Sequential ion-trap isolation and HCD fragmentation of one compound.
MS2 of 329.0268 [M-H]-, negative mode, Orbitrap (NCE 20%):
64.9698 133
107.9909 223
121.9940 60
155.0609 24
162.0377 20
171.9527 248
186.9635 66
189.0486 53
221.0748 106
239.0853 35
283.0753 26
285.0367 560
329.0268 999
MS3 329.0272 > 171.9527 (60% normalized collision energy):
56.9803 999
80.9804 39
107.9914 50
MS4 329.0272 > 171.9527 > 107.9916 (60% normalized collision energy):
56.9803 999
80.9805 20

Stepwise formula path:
C12H13N2O5S2- -(C7H11NO3)-> C5H2NO2S2- -(O2S)-> C5H2NS-
FORMULA: C12H14N2O5S2
SMILES: COC1(C(=O)O)CCN(S(=O)(=O)c2ccc(C#N)s2)CC1
